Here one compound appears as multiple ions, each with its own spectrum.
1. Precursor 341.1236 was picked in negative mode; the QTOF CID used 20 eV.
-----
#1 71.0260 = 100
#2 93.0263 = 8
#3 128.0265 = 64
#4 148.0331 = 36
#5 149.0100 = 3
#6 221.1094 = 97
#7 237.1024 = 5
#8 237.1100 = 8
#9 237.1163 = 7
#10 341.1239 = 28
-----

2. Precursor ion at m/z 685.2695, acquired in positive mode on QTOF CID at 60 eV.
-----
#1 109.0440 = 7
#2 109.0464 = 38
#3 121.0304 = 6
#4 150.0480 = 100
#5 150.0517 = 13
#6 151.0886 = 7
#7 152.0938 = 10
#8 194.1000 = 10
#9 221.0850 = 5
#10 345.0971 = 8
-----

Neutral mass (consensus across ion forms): 342.1309 from 341.1236 as [M-H]-, 342.1311 from 685.2695 as [2M+H]+
1. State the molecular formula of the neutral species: C15H17F3N4O2
2. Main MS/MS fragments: from the [2M+H]+ precursor, 150.0480 C4H6F2N3O+; 109.0440 C7H6F+
3. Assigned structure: CC(C)(CNC(=O)NCc1nc(C(F)F)no1)c1ccc(F)cc1
